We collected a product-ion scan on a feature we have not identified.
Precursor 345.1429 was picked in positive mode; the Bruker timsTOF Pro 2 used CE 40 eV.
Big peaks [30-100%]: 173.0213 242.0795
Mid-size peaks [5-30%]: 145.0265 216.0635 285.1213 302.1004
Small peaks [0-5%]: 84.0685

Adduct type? [M+H]+
Chemical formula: C16H19F3N2O3
Can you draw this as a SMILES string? C(=O)(c1cccc(C(F)(F)F)c1)N1CCN(C(C)C(=O)OC)CC1
